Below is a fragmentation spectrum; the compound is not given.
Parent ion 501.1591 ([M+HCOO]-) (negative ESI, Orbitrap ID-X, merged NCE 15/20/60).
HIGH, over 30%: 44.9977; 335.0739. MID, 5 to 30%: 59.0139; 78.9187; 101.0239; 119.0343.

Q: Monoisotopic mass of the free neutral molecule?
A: 456.1607
Q: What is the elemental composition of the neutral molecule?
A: C25H28O6S
Q: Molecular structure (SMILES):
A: c1cccc(-c2ccc(Cc3cc(C4(OC)OC(CO)C(O)C(O)C4O)ccc3C)s2)c1
